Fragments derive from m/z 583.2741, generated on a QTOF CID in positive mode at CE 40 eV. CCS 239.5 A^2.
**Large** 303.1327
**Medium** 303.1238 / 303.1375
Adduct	[2M+Na]+
Formula	C15H16N6
Precursor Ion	C30H32N12Na+
Fragments	303.1327 C15H16N6Na+
